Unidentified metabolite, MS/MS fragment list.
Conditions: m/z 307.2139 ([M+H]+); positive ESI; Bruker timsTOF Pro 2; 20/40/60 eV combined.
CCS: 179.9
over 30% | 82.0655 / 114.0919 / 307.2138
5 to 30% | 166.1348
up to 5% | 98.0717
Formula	C16H26N4O2
Smiles	COC1CC(C(=O)Nc2cc(C3CCCC3)nn2C)N(C)C1
